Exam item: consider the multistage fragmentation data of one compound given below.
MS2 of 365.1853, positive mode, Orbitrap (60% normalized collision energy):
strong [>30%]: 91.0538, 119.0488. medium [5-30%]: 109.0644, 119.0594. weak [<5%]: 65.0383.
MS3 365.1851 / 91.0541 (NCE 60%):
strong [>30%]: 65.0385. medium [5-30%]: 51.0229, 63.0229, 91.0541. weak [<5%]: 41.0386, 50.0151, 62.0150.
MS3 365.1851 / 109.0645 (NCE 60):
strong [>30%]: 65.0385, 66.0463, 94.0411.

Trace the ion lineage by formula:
C22H25N2O3+, minus C15H18N2O3 gives C7H7+
C22H25N2O3+, minus C15H16N2O2 gives C7H9O+
What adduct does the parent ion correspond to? [M+H]+. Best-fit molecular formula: C22H24N2O3. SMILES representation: Cc1ccc(C(=O)N2CCC(NC(=O)C3Cc4ccccc4O3)CC2)cc1.
